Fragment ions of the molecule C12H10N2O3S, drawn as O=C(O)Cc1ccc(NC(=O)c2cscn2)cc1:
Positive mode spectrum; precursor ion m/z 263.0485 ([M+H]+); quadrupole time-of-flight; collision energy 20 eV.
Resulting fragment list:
[106.0653,779](C7H8N+) [111.9854,1000](C4H2NOS+) [129.9961,85] [134.0601,47](C8H8NO+) [217.0435,106](C11H9N2OS+) [245.0384,244](C12H9N2O2S+) [263.0487,161](C12H11N2O3S+)
Collision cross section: 153.6
